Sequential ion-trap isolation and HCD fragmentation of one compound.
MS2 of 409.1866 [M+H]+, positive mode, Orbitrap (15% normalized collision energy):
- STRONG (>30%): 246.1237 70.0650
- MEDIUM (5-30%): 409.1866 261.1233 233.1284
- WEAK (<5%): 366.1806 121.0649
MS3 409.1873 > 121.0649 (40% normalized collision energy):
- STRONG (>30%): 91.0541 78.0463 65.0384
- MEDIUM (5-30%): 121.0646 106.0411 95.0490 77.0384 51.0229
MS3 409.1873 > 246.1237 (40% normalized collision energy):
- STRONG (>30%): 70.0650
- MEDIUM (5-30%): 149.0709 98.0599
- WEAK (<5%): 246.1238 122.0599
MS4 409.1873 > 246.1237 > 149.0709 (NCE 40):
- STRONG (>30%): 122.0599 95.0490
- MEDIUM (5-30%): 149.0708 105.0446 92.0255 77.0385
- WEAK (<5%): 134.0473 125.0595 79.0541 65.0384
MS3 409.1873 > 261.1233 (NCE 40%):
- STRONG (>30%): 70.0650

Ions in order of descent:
C22H25N4O4+ -(C14H16N4O3)-> C8H9O+
C22H25N4O4+ -(C9H9NO2)-> C13H16N3O2+ -(C5H7NO)-> C8H9N2O+
{"formula": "C22H24N4O4", "smiles": "COc1ccc(-c2noc(C3CCCN3C(=O)NCc3cccc(OC)c3)n2)cc1", "name": "2-[3-(4-METHOXYPHENYL)-1,2,4-OXADIAZOL-5-YL]-N-[(3-METHOXYPHENYL)METHYL]PYRROLIDINE-1-CARBOXAMIDE"}
